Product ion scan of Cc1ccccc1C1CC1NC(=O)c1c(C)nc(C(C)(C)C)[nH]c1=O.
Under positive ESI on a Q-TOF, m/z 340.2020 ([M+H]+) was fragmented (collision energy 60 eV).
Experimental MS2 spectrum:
tall [30-100%]: 84.081, 91.055 [C7H7+], 116.062 [C9H8+], 131.086 [C10H11+], 193.098 [C10H13N2O2+], 125.108 [C7H13N2+], 115.055 [C9H7+]
medium [5-30%]: 105.070 [C8H9+], 129.070 [C10H9+], 122.084 [C7H10N2+], 148.112 [C10H14N+], 68.997, 110.023, 110.061, 128.062 [C10H8+], 192.113 [C10H14N3O+]
